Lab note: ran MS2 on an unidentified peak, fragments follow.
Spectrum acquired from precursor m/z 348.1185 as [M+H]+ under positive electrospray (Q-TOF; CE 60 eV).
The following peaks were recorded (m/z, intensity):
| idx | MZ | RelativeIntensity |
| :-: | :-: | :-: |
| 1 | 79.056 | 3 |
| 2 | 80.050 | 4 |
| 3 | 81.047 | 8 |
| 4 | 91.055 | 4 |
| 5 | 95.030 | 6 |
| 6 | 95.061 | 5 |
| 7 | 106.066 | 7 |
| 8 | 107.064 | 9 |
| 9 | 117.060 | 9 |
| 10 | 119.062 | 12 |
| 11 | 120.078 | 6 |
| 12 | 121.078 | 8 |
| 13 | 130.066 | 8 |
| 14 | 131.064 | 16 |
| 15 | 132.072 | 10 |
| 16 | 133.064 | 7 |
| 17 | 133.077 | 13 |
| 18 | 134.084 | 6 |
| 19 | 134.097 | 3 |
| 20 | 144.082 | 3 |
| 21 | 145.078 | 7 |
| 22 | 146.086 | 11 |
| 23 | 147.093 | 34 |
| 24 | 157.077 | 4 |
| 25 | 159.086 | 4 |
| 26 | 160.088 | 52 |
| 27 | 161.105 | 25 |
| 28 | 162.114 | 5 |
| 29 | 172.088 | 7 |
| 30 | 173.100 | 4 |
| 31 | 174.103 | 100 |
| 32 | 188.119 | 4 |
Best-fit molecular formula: C17H18FN3O2S. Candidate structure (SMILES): S(=O)(=O)(c1cccc(F)c1)N1C2C=C(c3ccnn3C)CC1CC2.
